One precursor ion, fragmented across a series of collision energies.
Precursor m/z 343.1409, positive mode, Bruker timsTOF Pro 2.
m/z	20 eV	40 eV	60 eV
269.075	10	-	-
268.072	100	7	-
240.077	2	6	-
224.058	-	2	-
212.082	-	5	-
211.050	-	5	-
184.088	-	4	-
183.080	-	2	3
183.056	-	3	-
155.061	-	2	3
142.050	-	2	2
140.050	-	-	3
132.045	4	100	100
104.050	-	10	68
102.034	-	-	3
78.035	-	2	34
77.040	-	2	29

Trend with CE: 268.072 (C14H10N3O3+) dominant early, 132.045 (C8H6NO+) dominant late.
1. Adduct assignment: [M+H]+
2. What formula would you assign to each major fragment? 268.072 C14H10N3O3+, 132.045 C8H6NO+, 104.050 C7H6N+, 77.040 C6H5+
3. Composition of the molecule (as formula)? C17H18N4O4
4. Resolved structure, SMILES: O=C(NCCCO)c1ccc(NCc2nc(-c3ccoc3)no2)cc1
